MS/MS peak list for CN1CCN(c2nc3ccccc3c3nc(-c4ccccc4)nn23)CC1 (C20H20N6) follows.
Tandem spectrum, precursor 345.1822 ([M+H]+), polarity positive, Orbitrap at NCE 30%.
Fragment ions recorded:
TALL (>30%) at m/z 84.0804 [C5H10N+]; 237.1121; 288.1246 [C17H14N5+].
MEDIUM (5-30%) at m/z 209.0807 [C12H9N4+]; 302.1402 [C18H16N5+]; 345.1813 [C20H21N6+].
SHORT (<5%) at m/z 85.0757 [C4H9N2+]; 91.0538.
